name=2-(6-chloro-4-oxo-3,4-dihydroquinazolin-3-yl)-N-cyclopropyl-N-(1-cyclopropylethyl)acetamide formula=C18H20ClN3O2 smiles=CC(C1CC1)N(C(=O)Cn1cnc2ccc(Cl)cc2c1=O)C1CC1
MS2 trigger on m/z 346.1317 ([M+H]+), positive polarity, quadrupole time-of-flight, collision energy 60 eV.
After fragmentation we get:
**strong [30-100%]** 181.017
**medium [5-30%]** 126.011	138.011	154.006	163.990	165.022	166.005
